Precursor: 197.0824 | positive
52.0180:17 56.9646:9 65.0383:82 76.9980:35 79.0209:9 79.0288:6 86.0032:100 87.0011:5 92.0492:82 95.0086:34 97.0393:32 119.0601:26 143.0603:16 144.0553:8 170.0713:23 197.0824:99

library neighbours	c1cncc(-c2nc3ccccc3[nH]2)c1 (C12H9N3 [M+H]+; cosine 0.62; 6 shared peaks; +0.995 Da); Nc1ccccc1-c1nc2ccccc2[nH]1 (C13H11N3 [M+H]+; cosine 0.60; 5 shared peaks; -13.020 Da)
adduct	[M+H-H2O]+
formula	C11H10N4O
smiles	Nc1ccccc1NC(=O)c1cnccn1
name	BG45
instrument	Orbitrap ID-X
collision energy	60% (normalized)
